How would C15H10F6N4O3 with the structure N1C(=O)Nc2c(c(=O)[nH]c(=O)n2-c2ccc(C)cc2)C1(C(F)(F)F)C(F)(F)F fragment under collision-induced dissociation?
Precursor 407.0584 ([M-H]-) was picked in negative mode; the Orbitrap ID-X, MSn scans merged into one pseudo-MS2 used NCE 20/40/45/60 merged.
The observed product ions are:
> 30 % | 68.9954	187.9933	337.0538	230.9989	92.9954	41.9982
5–30 % | 88.0001	407.0565
≤ 5 % | 65.9981	108.0063
